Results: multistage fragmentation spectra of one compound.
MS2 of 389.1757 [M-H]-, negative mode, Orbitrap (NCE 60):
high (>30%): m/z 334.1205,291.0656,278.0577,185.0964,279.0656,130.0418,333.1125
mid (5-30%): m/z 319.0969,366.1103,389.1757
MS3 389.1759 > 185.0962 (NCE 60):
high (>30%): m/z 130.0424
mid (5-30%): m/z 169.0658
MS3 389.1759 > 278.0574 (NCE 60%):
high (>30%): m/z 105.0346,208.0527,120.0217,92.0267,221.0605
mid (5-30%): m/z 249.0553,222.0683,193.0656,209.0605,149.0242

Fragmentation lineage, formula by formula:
C25H25O4- -(C12H12O3)-> C13H13O-
C25H25O4- -(C8H15)-> C17H10O4-
formula	C25H26O4
class	Phenylpropanoids and polyketides > Flavonoids
smiles	CC(C)=CCc1cc(-c2cc(=O)c3cc(CC=C(C)C)c(O)cc3o2)ccc1O
name	Licoflavone B
main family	Fabaceae
